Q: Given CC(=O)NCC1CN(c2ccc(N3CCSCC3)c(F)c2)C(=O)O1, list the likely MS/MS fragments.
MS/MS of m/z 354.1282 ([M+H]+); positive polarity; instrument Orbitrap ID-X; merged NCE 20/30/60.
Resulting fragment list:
56.0495   0.98 "C3H6N+"
148.0559   0.29 "C9H7FN+"
163.0668   0.29 "C9H8FN2+"
169.0359   0.32 "C8H8FNS+"
177.0826   0.42 "C10H10FN2+"
183.0390   0.24 "C8H8FN2S+"
211.0704   0.22 "C10H12FN2S+"
223.0703   0.31 "C11H12FN2S+"
251.1014   0.26 "C13H16FN2S+"
284.0867   0.29 "C12H15FN3O2S+"
312.1180   0.84 "C14H19FN3O2S+"
354.1285   1.00 "C16H21FN3O3S+"
